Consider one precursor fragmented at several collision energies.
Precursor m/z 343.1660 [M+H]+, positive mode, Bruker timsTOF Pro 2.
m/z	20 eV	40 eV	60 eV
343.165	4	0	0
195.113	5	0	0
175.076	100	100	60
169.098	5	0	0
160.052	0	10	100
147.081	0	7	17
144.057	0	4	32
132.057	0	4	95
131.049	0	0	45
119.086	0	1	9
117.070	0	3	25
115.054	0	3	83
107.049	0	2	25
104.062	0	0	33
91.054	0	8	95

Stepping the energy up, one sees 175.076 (C11H11O2+) lose its lead to 160.052 (C10H8O2+).
Main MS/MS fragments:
175.076 C11H11O2+, 160.052 C10H8O2+, 147.081 C10H11O+, 144.057 C10H8O+, 132.057 C9H8O+, 131.049 C9H7O+, 117.070 C9H9+, 115.054 C9H7+
Which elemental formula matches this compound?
C19H22N2O4
SMILES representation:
COc1cccc2cc(C(C)NC(=O)C3CC(=O)N(C4CC4)C3)oc12
